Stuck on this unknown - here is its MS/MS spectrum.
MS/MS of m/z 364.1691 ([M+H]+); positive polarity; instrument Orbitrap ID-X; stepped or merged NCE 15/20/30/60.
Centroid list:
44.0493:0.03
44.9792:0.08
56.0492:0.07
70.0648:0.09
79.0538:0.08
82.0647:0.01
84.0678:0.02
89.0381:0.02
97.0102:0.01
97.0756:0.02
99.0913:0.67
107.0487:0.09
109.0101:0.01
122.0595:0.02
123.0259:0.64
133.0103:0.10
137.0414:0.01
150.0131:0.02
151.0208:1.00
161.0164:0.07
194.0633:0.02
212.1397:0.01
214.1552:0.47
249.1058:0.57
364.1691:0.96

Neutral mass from [M+H]+: 364.1691 - 1.0073 = 363.1618 Da.
Tolerance 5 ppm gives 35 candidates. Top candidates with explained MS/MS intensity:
C18H25N3O3S +0.4 ppm, 100%
C11H25N9OS2 -1.4 ppm, 82%
C12H26N7O2PS +3.3 ppm, 98%
C11H22FN9O2S +4.7 ppm, 98%
Going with C18H25N3O3S here - most fragments fit it, +0.4 ppm off, RDBE 8.
Product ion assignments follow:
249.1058 C13H17N2OS+, loss of C5H9NO2
214.1552 C10H20N3O2+, loss of C8H6OS
151.0208 C8H7OS+, loss of C10H19N3O2
133.0103 C8H5S+, loss of C10H21N3O3
123.0259 C7H7S+, loss of C11H19N3O3
107.0487 C7H7O+, loss of C11H19N3O2S
99.0913 C5H11N2+, loss of C13H15NO3S
70.0648 C4H8N+, loss of C14H18N2O3S
56.0492 C3H6N+, loss of C15H20N2O3S
For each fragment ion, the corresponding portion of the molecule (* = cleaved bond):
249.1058 *CN1CCN(C(=O)C2CC2c2ccsc2)CC1
214.1552 *N1CCN(CC(=O)N2CCOCC2)CC1
151.0208 *C(=O)C1CC1c1ccsc1
123.0259 *C1CC1c1ccsc1
The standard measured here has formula C18H25N3O3S and structure O=C(CN1CCN(C(=O)C2CC2c2ccsc2)CC1)N1CCOCC1.
